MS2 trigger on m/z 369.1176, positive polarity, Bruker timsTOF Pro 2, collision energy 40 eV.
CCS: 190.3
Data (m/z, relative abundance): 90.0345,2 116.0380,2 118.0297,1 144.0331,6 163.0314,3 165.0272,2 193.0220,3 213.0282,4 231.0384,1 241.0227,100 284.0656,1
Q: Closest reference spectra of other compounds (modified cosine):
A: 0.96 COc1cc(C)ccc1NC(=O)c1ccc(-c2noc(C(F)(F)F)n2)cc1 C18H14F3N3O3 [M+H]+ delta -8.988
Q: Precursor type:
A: [M+H]+
Q: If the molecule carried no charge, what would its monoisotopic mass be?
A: 368.1096
Q: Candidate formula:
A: C16H15F3N4O3
Q: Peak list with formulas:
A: 241.0227 C10H4F3N2O2+, 213.0282 C9H4F3N2O+
Q: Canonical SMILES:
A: CC(=O)N1CCN(C(=O)c2ccc(-c3noc(C(F)(F)F)n3)cc2)CC1
